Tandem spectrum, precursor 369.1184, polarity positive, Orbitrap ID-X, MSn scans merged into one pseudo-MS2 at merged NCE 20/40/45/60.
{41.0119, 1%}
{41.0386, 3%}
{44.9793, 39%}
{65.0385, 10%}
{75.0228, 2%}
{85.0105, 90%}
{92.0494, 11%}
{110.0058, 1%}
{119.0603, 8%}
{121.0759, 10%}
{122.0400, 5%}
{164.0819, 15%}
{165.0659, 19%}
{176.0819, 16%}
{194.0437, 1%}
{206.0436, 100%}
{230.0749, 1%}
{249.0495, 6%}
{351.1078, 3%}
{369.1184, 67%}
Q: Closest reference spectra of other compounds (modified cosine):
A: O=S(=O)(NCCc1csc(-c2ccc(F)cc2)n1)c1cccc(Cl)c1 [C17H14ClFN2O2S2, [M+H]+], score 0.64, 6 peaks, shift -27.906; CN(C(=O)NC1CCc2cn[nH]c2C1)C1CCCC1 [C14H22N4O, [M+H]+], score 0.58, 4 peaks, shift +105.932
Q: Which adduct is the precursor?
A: [M+H]+
Q: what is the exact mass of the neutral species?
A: 368.1107
Q: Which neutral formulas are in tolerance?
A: C13H25ClN4O2S2 (+1.0 ppm), C19H17FN4OS (+1.1 ppm), C18H24O4S2 (-1.3 ppm), C24H14F2N2 (-3.8 ppm), C12H20F4O8 (+4.6 ppm); 63 CHNOPSFCl formulas within 5 ppm
Q: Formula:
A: C19H17FN4OS
Q: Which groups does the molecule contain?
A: amide, benzene ring, thiazole, aryl fluoride
Q: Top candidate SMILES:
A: O=C(NCCc1csc(-c2ccc(F)cc2)n1)c1cc2c(nn1)CCC2
